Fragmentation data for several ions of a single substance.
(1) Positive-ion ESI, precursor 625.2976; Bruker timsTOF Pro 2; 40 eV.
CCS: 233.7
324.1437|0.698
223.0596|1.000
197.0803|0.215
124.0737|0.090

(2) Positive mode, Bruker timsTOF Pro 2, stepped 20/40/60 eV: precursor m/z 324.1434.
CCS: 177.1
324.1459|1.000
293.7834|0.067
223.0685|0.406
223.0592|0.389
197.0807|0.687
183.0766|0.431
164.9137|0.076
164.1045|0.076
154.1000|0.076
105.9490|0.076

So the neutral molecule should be 301.1542 from 625.2976 as [2M+Na]+, 301.1542 from 324.1434 as [M+Na]+.
{"formula": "C15H19N5O2", "fragments": "from the [M+Na]+ precursor, 223.0592 C10H8N4NaO+, 197.0807 C9H10N4Na+", "smiles": "Cc1cc(NC(=O)NCC2CCCO2)n(-c2ccccn2)n1"}
